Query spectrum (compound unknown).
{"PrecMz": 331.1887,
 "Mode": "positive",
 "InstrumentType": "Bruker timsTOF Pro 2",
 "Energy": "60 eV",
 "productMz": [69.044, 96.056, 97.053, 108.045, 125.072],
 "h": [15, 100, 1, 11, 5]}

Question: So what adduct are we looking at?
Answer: [M+H]+
Question: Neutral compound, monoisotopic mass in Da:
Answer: 330.1804
Question: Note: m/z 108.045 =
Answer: C6H6NO+
Question: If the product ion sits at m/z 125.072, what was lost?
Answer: C10H14N4O
Question: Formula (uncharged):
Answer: C16H22N6O2
Question: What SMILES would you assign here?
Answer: CC(=O)NCc1cc(OC2CCN(Cc3cnn(C)n3)C2)ccn1
